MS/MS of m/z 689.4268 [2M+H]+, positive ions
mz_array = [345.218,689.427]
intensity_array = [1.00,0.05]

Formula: C20H28N2O3. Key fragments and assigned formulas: 345.218 C20H29N2O3+. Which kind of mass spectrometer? Bruker timsTOF Pro 2. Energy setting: 20 eV. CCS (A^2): 248.5.
